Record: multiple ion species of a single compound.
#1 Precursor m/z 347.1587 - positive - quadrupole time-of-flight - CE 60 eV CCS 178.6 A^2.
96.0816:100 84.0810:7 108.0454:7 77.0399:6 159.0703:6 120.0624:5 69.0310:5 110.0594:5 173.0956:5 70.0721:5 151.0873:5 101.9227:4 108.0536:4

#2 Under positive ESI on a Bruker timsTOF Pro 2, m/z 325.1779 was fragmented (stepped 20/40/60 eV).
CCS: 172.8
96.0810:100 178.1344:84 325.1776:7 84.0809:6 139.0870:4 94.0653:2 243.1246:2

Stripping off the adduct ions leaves 324.1695 from 347.1587 as [M+Na]+, 324.1706 from 325.1779 as [M+H]+.
1. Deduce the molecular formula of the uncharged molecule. C17H20N6O
2. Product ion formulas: from the [M+Na]+ precursor, 151.0873 C8H11N2O+; 108.0536 C3H7N3Na+; 96.0816 C6H10N+; 84.0810 C5H10N+; 77.0399 C6H5+
3. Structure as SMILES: Cc1cnn(CC2CCCN2Cc2nc(-c3ccccn3)no2)c1
